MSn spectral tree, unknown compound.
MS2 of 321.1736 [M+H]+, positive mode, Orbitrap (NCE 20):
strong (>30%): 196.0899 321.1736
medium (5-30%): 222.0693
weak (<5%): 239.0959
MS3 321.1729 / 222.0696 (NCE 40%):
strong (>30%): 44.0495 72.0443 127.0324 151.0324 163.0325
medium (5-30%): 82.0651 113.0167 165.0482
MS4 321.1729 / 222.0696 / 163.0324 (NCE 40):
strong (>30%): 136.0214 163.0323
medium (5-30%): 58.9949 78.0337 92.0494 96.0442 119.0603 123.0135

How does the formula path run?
C16H25N4OS+, minus C6H13N gives C10H12N3OS+, minus C2H5NO gives C8H7N2S+
1. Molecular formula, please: C16H24N4OS
2. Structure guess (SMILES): O=C(NC1CCCCC1)N1CC2CN(c3nccs3)CC2C1
